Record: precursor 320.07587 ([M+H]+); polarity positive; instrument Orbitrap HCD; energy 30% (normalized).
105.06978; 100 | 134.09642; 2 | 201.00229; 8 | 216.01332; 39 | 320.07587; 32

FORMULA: C15H18BrN3
SMILES: CC(c1ccccc1)N1CC(Cn2cc(Br)cn2)C1
NAME: 4-bromo-1-{[1-(1-phenylethyl)azetidin-3-yl]methyl}-1H-pyrazole
